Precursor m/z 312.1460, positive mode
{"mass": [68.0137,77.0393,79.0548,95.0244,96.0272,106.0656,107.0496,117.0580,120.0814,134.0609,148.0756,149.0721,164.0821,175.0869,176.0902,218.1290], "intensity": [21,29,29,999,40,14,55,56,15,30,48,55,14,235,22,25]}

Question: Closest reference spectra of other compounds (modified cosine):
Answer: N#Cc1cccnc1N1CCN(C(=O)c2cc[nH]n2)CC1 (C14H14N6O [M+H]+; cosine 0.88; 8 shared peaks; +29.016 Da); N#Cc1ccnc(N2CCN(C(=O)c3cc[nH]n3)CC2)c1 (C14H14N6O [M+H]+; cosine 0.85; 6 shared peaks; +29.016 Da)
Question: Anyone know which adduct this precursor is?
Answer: [M+H]+
Question: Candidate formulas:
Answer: C8H19ClFN9O (+0.7 ppm), C11H20F3N5S (-1.4 ppm), C16H17N5O2 (+1.6 ppm), C13H21N5O2S (-9.2 ppm); 27 CHNOPSFCl formulas within 10 ppm
Question: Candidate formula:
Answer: C16H17N5O2
Question: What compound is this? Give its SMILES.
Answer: Cc1ccc2oc(N3CCN(C(=O)c4cn[nH]c4)CC3)nc2c1
Question: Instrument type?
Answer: Bruker timsTOF Pro 2
Question: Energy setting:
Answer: 60 eV
Question: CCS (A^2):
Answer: 176.5
